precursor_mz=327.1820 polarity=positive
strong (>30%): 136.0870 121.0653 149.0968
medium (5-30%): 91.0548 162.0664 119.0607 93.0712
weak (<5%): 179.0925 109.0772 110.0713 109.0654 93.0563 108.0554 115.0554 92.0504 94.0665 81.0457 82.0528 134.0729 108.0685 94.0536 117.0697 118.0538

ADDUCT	[M+H]+
CANDIDATE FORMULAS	C10H24ClFN8O (+0.5 ppm), C15H31FO2S2 (-0.7 ppm), C9H24FN8O2P (+1.0 ppm), C18H22N4O2 (+1.4 ppm); 34 CHNOPSFCl formulas within 10 ppm
FORMULA	C18H22N4O2
FRAGMENTS	162.0664 C8H8N3O+; 149.0968 C10H13O+; 136.0870 C7H10N3+; 119.0607 C7H7N2+; 91.0548 C7H7+
SMILES	O=C(Nc1ccc(C2CC2)nn1)NC(C)(C)c1ccccc1OC
INSTRUMENT	Bruker timsTOF Pro 2
COLLISION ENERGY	40 eV
CCS	253.0
